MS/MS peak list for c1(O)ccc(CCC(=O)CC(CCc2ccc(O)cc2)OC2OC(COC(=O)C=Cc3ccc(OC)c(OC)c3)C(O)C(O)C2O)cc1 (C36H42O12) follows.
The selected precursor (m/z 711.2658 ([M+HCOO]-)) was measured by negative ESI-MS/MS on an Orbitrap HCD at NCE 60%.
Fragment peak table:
59.013:5[C2H3O2-] 71.013:3[C3H3O2-] 83.050:100[C5H7O-] 149.060:19[C9H9O2-] 175.040:3[C10H7O3-] 189.092:14[C12H13O2-] 191.034:5[C10H7O4-] 206.058:28[C11H10O4-] 207.066:5[C11H11O4-] 221.081:4[C12H13O4-]
